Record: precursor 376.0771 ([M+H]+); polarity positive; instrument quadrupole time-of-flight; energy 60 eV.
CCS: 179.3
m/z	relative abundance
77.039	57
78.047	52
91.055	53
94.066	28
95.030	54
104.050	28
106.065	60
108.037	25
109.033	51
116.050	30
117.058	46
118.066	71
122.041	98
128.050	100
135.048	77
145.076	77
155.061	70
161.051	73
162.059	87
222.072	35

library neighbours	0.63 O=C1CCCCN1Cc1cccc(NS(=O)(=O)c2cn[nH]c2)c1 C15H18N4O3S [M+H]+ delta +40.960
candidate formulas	C17H14FN3O4S (+2.4 ppm), C12H12ClF6N5 (+3.4 ppm), C11H16F3N3O6S (-3.6 ppm), C10H16F6NO5P (+7.5 ppm), C14H10FN7O5 (-7.8 ppm); 144 CHNOPSFCl formulas within 10 ppm
formula	C17H14FN3O4S
fragments	161.051 C9H6FN2+, 145.076 C9H9N2+, 128.050 C9H6N+, 118.066 C8H8N+, 106.065 C7H8N+
rdbe	12
name	2-{3-[1-(2-fluorophenyl)-1H-pyrazole-4-sulfonamido]phenyl}acetic acid
smiles	n1(-c2ccccc2F)cc(S(=O)(=O)Nc2cccc(CC(=O)O)c2)cn1
